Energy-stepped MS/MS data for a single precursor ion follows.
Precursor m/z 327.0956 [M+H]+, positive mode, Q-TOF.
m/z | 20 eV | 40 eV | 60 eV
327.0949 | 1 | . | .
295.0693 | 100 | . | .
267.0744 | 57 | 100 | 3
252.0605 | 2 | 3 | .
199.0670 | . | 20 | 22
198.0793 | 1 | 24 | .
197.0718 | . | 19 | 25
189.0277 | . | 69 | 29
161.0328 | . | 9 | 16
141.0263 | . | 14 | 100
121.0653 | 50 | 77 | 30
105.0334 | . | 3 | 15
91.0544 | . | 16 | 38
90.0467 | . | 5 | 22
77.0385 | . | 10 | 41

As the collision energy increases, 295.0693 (C14H10F3N2O2+) gives way to 141.0263 (C6H3F2N2+) as the dominant ion.
{"fragments": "295.0693 C14H10F3N2O2+; 267.0744 C13H10F3N2O+; 198.0793 C12H10N2O+; 189.0277 C7H4F3N2O+; 161.0328 C6H4F3N2+; 141.0263 C6H3F2N2+; 121.0653 C8H9O+; 105.0334 C7H5O+", "formula": "C15H13F3N2O3", "smiles": "COC(C(=O)Nc1cc(C(F)(F)F)c[nH]c1=O)c1ccccc1"}
